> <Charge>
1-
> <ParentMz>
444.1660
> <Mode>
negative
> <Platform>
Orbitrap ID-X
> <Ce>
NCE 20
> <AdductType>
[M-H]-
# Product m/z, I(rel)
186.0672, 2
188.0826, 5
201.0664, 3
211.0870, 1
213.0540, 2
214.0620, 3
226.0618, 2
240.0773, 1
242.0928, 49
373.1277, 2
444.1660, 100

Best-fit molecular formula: C24H23N5O4. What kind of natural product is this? Alkaloids; Anthranilic acid alkaloids. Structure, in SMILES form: c1cccc2c1N1C(=O)C(C)NC1C2(O)CC1C(=O)NC(C)c2nc3ccccc3c(=O)n21. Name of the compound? Fumiquinazoline a.
